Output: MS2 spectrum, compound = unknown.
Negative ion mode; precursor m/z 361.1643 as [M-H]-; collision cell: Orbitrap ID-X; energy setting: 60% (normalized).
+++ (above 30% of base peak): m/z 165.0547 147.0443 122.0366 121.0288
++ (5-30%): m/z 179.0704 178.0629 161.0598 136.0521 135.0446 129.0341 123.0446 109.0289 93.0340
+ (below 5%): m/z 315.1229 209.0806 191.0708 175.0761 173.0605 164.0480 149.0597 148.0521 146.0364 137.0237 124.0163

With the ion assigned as [M-H]-, the free molecule has mass 361.1643 + 1.0073 = 362.1716.
32 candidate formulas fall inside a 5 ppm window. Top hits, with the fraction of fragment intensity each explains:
C13H23FN6O5 +0.5 ppm, 99%
C18H25F3O4 +3.0 ppm, 98%
C16H22N6O4 +3.7 ppm, 99%
C20H26O6 -3.8 ppm, 99%
Tie-break: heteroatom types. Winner C20H26O6 (-3.8 ppm, RDBE 8); runner-up C16H22N6O4 needs more element kinds.
Fragment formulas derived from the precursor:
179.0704 C10H11O3-, loss of C10H14O3
165.0547 C9H9O3-, loss of C11H16O3
147.0443 C9H7O2-, loss of C11H18O4
122.0366 C7H6O2-, loss of C13H19O4
121.0288 C7H5O2-, loss of C13H20O4
Name: Secoisolariciresinol; Formula: C20H26O6; SMILES: COc1cc(CC(CO)C(CO)Cc2ccc(O)c(OC)c2)ccc1O
Which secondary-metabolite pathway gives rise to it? Shikimates and Phenylpropanoids; Lignans
